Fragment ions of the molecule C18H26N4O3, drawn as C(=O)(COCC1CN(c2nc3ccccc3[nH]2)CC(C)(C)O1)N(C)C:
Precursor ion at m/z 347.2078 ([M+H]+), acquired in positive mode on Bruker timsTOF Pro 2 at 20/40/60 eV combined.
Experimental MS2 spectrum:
strong (>30%): 347.209 [C18H27N4O3+]
medium (5-30%): 329.198 [C18H25N4O2+] 302.150 [C16H20N3O3+] 244.145 [C14H18N3O+] 200.118 [C12H14N3+] 184.087 [C11H10N3+] 172.087 [C10H10N3+] 170.072 [C10H8N3+] 158.072 [C9H8N3+] 146.072 [C8H8N3+] 133.064 118.053 [C7H6N2+]
weak (<5%): 275.151 [C14H19N4O2+] 189.090 188.082 [C10H10N3O+] 171.080 159.088 132.068 [C5H10NO3+] 86.060 [C4H8NO+]
Collision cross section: 181.6
